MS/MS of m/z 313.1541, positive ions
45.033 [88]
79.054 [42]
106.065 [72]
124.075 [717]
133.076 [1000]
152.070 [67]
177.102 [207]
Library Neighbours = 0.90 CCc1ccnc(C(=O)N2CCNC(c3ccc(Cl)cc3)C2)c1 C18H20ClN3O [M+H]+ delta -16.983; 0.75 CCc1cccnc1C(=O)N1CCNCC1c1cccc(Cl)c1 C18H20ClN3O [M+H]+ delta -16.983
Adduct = [M+H]+
Formula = C18H20N2O3
Fragments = 177.102 C10H13N2O+, 133.076 C8H9N2+, 124.075 C7H10NO+
Groups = amide; methoxy; benzene ring; pyridine
Smiles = COc1ccc2c(c1)OCCN(C(=O)c1ncc(C)cc1C)C2
Instrument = Orbitrap ID-X
Collision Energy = NCE 60
